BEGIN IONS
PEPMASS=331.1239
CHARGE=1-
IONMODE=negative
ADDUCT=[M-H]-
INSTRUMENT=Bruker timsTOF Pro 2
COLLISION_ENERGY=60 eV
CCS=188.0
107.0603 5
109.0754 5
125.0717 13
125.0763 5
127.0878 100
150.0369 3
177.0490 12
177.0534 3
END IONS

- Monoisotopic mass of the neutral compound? 332.1307
- what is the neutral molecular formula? C16H20N4O2S
- Assigned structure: CCc1ccc2nc(NC(=O)N3CCC(C(N)=O)CC3)sc2c1
- Which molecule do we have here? N1-(6-ethyl-1,3-benzothiazol-2-yl)piperidine-1,4-dicarboxamide
